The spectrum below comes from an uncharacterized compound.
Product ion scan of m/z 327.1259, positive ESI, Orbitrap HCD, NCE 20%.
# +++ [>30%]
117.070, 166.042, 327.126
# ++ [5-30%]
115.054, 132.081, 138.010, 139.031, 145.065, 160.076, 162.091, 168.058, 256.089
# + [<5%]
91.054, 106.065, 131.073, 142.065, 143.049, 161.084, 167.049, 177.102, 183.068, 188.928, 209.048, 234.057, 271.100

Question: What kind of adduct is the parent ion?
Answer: [M+H]+
Question: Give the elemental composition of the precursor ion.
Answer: C19H20ClN2O+
Question: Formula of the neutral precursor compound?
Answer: C19H19ClN2O
Question: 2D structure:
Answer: CCC(=NNC(=O)C1CC1c1ccccc1)c1cccc(Cl)c1
